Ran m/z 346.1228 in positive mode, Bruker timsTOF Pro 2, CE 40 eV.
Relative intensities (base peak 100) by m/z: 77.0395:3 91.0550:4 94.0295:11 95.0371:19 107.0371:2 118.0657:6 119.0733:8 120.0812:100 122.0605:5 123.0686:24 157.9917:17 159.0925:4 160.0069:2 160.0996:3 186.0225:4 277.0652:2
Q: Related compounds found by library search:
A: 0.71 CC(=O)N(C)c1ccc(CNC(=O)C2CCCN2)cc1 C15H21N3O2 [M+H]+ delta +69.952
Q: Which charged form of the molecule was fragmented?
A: [M+H]+
Q: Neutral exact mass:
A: 345.1147
Q: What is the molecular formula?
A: C17H19N3O3S
Q: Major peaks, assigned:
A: 157.9917 C5H4NO3S+; 123.0686 C7H9NO+; 120.0812 C8H10N+; 95.0371 C5H5NO+; 94.0295 C5H4NO+
Q: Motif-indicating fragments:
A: 77.0395 = phenyl
Q: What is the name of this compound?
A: N-(2-cyanoethyl)-6-ethoxy-N-(3-methylphenyl)pyridine-3-sulfonamide
Q: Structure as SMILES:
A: CCOc1ccc(S(=O)(=O)N(CCC#N)c2cccc(C)c2)cn1
